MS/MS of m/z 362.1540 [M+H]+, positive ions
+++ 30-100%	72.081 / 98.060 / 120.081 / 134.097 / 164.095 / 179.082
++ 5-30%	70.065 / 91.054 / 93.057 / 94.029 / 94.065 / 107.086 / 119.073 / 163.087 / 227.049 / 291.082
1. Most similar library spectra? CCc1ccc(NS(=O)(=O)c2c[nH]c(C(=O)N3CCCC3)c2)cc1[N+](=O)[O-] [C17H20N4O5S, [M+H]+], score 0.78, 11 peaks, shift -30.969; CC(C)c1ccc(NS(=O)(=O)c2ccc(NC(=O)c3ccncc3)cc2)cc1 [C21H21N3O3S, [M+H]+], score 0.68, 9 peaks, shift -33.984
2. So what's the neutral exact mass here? 361.1460
3. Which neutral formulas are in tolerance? C18H23N3O3S (+2.0 ppm), C14H22F2N5O2P (-3.3 ppm), C20H21F2NO3 (-6.2 ppm), C23H23NOS (-9.2 ppm), C15H25ClFN5S (-10.0 ppm); 78 CHNOPSFCl formulas within 10 ppm
4. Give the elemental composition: C18H23N3O3S
5. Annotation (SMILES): CC(C)c1ccc(NS(=O)(=O)c2c[nH]c(C(=O)N3CCCC3)c2)cc1
6. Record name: N-[4-(propan-2-yl)phenyl]-5-(pyrrolidine-1-carbonyl)-1H-pyrrole-3-sulfonamide
7. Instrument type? Bruker timsTOF Pro 2
8. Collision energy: 40 eV
9. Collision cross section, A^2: 191.4
